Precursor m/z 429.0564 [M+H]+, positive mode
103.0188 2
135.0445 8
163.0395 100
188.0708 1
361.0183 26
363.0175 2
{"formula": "C19H17BrN4O3", "fragments": "361.0183 C16H14BrN2O3+, 163.0395 C9H7O3+, 135.0445 C8H7O2+", "smiles": "COC(=O)c1ccc(C(=O)N(CCn2ccnc2)c2ccc(Br)cn2)cc1", "instrument": "Bruker timsTOF Pro 2", "collision_energy": "40 eV", "ccs": "196.6"}
